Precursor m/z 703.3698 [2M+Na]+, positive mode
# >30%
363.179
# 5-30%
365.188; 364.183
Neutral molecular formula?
C19H24N4O2
Instrument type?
Bruker timsTOF Pro 2
Collision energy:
40 eV
Collision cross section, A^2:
275.5
